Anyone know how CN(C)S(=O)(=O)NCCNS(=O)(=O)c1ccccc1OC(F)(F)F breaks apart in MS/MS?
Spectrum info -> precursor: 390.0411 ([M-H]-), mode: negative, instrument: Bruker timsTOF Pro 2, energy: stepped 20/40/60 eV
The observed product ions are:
281.0218   1.00 C9H8F3N2O3S-; 344.9837   0.60 C9H8F3N2O5S2-; 239.9951   0.51 C7H5F3NO3S-; 84.9913   0.38 CF3O-; 267.9901   0.16; 390.0412   0.13 C11H15F3N3O5S2-; 91.9814   0.06 CH2NO2S-; 64.9712   0.05 HO2S-; 224.9847   0.03; 77.9657   0.03 NO2S-
Ion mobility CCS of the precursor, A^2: 175.2
